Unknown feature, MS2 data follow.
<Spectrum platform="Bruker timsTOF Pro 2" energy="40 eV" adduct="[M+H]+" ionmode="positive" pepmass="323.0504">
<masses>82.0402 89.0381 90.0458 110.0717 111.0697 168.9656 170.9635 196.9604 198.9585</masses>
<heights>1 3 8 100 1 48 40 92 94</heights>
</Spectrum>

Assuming [M+H]+, subtracting the adduct gives 323.0504 - 1.0073 = 322.0431 Da for the neutral.
Elemental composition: C13H15BrN4O, +0.6 ppm, RDBE 8.
Assigned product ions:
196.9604 C8H6BrO+, loss of C5H10N4
168.9656 C7H6Br+, loss of C6H10N4O
110.0717 C5H8N3+, loss of C8H8BrNO
90.0458 C7H6+, loss of C6H10BrN4O
So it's c1(CCNC(=O)c2ccc(Br)cc2C)nncn1C, which fits C13H15BrN4O.
